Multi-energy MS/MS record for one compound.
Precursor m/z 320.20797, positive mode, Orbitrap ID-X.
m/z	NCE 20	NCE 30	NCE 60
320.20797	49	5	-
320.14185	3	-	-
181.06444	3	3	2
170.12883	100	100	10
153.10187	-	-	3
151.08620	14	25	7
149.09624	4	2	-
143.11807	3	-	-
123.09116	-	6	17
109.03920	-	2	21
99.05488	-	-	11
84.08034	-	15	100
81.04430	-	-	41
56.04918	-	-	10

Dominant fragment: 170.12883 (C8H16N3O+) at low energy, 84.08034 (C5H10N+) at high energy.
1. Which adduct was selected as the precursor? [M+H]+
2. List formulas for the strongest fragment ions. 170.12883 C8H16N3O+; 151.08620 C8H11N2O+; 123.09116 C7H11N2+; 109.03920 C5H5N2O+; 99.05488 C4H7N2O+; 84.08034 C5H10N+; 81.04430 C4H5N2+
3. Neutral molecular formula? C16H25N5O2
4. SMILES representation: CC(C)n1ccc(CC(=O)N2CCCC(N3CCNC3=O)C2)n1
